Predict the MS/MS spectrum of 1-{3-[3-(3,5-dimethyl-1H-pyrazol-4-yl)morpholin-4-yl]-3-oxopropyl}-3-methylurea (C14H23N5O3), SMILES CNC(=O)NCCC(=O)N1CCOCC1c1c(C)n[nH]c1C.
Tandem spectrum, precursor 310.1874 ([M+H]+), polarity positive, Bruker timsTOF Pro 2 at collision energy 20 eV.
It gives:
[86.0609:33]; [115.0871:65]; [129.0666:20]; [139.0871:31]; [141.0664:94]; [182.1298:42]; [253.1667:85]; [279.1456:100]
